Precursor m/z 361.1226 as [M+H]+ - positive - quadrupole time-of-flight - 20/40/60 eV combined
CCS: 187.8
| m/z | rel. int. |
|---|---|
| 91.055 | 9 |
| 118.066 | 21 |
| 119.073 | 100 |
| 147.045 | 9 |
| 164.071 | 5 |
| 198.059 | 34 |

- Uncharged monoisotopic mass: 360.1144
- Which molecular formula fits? C18H20N2O4S
- Peak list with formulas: 198.059 C9H12NO2S+; 164.071 C9H10NO2+; 147.045 C9H7O2+; 119.073 C8H9N+; 118.066 C8H8N+; 91.055 C7H7+
- Hallmark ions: 91.055 = benzyl/tropylium
- Inferred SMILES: c1ccc(C(C)NC(=O)c2ccc3c(c2)COC3)c(NS(C)(=O)=O)c1
